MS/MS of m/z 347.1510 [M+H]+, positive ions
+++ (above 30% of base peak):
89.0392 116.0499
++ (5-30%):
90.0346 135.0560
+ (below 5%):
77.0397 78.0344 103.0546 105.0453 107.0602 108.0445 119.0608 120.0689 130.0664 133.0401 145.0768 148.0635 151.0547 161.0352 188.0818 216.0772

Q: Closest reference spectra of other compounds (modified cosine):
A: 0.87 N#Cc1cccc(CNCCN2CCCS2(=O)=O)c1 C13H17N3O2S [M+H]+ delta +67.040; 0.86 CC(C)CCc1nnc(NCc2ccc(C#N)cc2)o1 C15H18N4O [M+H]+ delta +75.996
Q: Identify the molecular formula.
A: C20H18N4O2
Q: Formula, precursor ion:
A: C20H19N4O2+
Q: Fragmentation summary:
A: 135.0560 C7H7N2O+; 116.0499 C8H6N+; 89.0392 C7H5+
Q: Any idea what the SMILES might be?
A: C=CCN(Cc1ccc(C#N)cc1)C(=O)c1cc(C)nc2onc(C)c12
Q: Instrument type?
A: Bruker timsTOF Pro 2
Q: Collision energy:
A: 60 eV
Q: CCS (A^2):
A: 184.8
